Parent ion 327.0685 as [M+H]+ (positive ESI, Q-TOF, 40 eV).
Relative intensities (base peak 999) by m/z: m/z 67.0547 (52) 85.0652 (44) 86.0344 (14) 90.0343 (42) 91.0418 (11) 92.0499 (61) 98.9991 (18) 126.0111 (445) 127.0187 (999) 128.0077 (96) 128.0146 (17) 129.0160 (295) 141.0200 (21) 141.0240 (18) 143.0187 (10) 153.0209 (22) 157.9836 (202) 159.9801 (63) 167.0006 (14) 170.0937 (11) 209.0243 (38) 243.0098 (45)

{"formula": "C13H15ClN4O2S", "smiles": "O=c1[nH]nc(SCc2ccc(Cl)cn2)n1CC1CCCO1"}
